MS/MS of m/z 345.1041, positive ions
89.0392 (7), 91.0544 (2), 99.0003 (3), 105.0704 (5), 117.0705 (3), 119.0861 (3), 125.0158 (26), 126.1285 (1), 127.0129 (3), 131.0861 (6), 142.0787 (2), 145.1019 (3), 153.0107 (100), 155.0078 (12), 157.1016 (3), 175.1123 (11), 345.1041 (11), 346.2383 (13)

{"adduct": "[M+H]+", "neutral_mass": "344.0961", "formula": "C15H21ClN2O3S", "fragments": "153.0107 C8H6ClO+; 125.0158 C7H6Cl+; 89.0392 C7H5+", "name": "1-(2-chloro-4-methylbenzoyl)-N-(propan-2-yl)pyrrolidine-3-sulfonamide", "smiles": "Cc1ccc(C(=O)N2CCC(S(=O)(=O)NC(C)C)C2)c(Cl)c1", "instrument": "Bruker timsTOF Pro 2", "collision_energy": "20/40/60 eV combined", "ccs": "177.6"}
